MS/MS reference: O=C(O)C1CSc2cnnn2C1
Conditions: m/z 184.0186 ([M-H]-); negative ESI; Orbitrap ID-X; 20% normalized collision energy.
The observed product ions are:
# mass | Intensity
140.0291 | 1.00
70.9835 | 0.46
96.9993 | 0.05
98.9899 | 0.02
